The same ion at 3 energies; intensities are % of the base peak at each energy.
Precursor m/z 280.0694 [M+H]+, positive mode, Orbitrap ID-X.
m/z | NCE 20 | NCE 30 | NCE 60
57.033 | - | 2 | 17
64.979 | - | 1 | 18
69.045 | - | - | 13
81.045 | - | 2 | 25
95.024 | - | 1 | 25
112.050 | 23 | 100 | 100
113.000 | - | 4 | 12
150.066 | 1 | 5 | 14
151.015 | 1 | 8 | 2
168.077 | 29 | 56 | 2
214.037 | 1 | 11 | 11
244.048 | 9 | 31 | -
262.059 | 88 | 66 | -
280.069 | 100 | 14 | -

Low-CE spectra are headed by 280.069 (C8H15N3O6P+); high-CE spectra are headed by 112.050 (C4H6N3O+).
{"fragments": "262.059 C8H13N3O5P+; 244.048 C8H11N3O4P+; 214.037 C7H9N3O3P+; 168.077 C7H10N3O2+; 150.066 C7H8N3O+; 113.000 CH6O4P+; 112.050 C4H6N3O+; 95.024 C4H3N2O+", "formula": "C8H14N3O6P", "smiles": "Nc1ccn(CC(CO)OCP(=O)(O)O)c(=O)n1", "name": "Cidofovir"}
